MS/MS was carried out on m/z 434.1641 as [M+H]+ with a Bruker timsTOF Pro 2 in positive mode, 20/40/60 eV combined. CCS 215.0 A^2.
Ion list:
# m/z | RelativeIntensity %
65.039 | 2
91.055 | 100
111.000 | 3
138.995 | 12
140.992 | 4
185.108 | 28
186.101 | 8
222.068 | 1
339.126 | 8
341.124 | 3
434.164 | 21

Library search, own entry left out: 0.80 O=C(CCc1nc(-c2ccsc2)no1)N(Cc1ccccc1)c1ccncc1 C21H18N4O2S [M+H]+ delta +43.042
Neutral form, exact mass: 433.1557
Elemental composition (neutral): C25H24ClN3O2
Fingerprint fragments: 91.055 = benzyl/tropylium
Anyone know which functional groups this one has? amide; benzene ring; pyridine; piperidine; aryl chloride
Connectivity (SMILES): O=C(c1ccc(Cl)cc1)N1CCC(C(=O)N(Cc2ccccc2)c2ccncc2)CC1
